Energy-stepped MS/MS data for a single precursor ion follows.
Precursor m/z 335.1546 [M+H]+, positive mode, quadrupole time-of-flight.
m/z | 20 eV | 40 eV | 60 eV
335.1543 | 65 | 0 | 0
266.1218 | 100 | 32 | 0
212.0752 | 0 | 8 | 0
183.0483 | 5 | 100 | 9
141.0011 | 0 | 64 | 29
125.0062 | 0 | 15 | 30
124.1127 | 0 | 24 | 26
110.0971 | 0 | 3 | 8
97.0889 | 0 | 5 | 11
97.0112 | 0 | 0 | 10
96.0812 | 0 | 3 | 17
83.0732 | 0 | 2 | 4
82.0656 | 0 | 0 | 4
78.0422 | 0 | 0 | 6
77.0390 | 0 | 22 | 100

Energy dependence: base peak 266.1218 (C14H20NO2S+) at low CE -> 77.0390 (C6H5+) at high CE.
Q: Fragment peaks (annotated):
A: 266.1218 C14H20NO2S+, 183.0483 C9H11O2S+, 141.0011 C6H5O2S+, 125.0062 C6H5OS+, 124.1127 C8H14N+, 97.0889 C6H11N+, 96.0812 C6H10N+, 77.0390 C6H5+
Q: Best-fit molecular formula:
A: C16H22N4O2S
Q: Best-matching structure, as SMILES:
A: O=S(=O)(CCCN1CCCC1Cn1cncn1)c1ccccc1
